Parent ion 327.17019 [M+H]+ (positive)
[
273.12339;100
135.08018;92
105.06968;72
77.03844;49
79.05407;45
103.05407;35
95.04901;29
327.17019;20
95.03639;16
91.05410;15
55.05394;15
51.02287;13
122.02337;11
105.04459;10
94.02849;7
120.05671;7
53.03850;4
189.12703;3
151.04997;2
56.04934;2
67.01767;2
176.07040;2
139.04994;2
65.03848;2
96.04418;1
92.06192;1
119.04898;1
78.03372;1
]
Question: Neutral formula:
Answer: C19H22N2O3
Question: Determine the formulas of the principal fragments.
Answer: 273.12339 C15H17N2O3+, 135.08018 C9H11O+, 105.06968 C8H9+
Question: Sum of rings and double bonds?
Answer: 10
Question: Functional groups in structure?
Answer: amide, methoxy, benzene ring, pyridine
Question: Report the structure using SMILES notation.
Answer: COc1ccccc1CCNC(=O)c1ccnc(OCC2CC2)c1
Question: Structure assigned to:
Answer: 2-(cyclopropylmethoxy)-N-[2-(2-methoxyphenyl)ethyl]pyridine-4-carboxamide
Question: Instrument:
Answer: Orbitrap ID-X, MSn scans merged into one pseudo-MS2
Question: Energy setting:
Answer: NCE 20/30/40/60 merged
